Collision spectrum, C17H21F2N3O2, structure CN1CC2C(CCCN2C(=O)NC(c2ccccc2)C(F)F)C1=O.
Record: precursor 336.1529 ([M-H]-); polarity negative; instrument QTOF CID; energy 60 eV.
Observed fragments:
78.036	101
93.036	186
108.045	284
114.035	114
116.052	999
117.034	578
117.044	211
122.061	285
124.078	346
124.081	277
131.062	110
147.059	137
151.088	970
153.100	312
153.103	649
158.047	325
158.050	194
159.058	119
162.033	359
162.037	212
Collision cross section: 180.2
